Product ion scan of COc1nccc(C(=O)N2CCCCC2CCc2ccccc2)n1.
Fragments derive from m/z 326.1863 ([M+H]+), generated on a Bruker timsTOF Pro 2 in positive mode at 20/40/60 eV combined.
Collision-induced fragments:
91.055 27% = C7H7+
105.070 4% = C8H9+
109.040 19% = C5H5N2O+
111.056 12% = C5H7N2O+
115.055 4% = C9H7+
117.071 12% = C9H9+
131.086 11% = C10H11+
154.062 6% = C6H8N3O2+
166.062 11% = C7H8N3O2+
173.134 3% = C13H17+
188.144 5% = C13H18N+
326.187 100% = C19H24N3O2+
